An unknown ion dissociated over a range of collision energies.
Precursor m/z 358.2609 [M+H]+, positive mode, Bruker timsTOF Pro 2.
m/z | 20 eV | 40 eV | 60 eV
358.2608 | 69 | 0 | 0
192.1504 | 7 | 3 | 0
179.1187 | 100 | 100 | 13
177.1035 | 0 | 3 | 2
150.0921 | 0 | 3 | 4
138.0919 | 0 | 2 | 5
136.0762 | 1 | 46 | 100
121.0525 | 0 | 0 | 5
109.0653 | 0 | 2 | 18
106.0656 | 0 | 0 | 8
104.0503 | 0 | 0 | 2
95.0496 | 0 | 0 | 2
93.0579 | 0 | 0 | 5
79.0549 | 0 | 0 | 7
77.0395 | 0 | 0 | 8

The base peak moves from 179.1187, C10H15N2O+, at the lowest energy to 136.0762, C8H10NO+, at the highest.
FORMULA: C20H31N5O
SMILES: COc1cc(C)nc(CN(C)CC2CCCN(C)C2c2ccnn2C)c1
